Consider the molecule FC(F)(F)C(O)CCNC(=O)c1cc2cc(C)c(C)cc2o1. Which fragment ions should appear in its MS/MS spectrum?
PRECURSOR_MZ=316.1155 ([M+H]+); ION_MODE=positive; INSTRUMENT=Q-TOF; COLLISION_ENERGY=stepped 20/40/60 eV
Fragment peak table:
91.0546, 10;
115.0546, 14;
117.0703, 28;
173.0603, 100;
316.1162, 21
CCS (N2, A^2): 171.2
